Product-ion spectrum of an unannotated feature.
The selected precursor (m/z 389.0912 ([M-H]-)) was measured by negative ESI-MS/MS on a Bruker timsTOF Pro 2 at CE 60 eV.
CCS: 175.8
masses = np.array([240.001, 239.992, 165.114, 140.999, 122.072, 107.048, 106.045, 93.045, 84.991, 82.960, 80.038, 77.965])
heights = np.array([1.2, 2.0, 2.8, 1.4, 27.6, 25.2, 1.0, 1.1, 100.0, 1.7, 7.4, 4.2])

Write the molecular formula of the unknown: C15H17F3N4O3S. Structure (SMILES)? CN1CCN(S(=O)(=O)c2ccccc2OC(F)(F)F)CC1c1ncc[nH]1. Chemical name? 2-(1H-imidazol-2-yl)-1-methyl-4-[2-(trifluoromethoxy)benzenesulfonyl]piperazine.
